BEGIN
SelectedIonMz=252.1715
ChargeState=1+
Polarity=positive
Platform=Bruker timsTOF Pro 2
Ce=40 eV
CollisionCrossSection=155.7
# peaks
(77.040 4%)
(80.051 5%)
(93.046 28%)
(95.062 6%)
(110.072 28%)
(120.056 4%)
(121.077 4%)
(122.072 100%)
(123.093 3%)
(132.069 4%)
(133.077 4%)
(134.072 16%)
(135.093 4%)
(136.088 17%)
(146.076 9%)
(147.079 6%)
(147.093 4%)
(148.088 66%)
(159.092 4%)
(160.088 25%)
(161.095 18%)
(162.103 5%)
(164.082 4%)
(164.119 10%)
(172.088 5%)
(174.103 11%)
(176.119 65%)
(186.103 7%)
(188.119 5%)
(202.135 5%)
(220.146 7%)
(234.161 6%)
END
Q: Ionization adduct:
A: [M+H]+
Q: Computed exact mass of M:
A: 251.1634
Q: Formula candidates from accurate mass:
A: C11H26NO3P (-3.2 ppm), C13H21N3O2 (+3.4 ppm), C12H26ClNO2 (-3.9 ppm), C8H22ClN7 (+6.8 ppm); 5 CHNOPSFCl formulas within 10 ppm
Q: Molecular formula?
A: C13H21N3O2
Q: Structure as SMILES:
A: O(C)CC1CN(c2nccc(C)n2)CC(C)(C)O1
